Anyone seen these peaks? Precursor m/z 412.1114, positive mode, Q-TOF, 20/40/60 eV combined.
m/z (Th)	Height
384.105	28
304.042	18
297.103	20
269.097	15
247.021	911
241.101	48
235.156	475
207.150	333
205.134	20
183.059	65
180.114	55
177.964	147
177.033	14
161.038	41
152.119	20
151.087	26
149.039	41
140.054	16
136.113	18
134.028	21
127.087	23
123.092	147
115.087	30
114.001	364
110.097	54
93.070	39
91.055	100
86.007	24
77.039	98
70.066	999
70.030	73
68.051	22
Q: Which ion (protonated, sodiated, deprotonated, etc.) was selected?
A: [M+H]+
Q: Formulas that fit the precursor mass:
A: C11H24F2N3O7PS (+0.1 ppm), C16H21N5O4S2 (+1.5 ppm), C13H17ClF3N7O3 (+1.9 ppm), C25H18NO3P (+4.1 ppm), C11H19ClFN9O3S (+9.0 ppm); 203 CHNOPSFCl formulas within 10 ppm
Q: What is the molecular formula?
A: C16H21N5O4S2
Q: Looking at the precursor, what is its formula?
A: C16H22N5O4S2+
Q: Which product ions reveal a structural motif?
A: 70.066 = pyrrolinium (proline/pyrrolidine immonium)
Q: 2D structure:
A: C#CCCC1(CCNC(=O)C2CCCN2S(=O)(=O)c2sc(=O)[nH]c2C)N=N1
